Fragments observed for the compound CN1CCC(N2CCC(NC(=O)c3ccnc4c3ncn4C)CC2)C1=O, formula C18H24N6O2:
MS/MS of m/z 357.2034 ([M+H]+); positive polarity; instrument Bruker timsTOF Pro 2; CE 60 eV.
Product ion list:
132.057	100
160.053	78
99.092	75
159.067	71
127.087	71
110.097	62
98.061	45
99.068	24
82.066	24
83.073	19
112.113	18
229.110	12
105.045	10
122.098	8
181.134	6
84.082	6
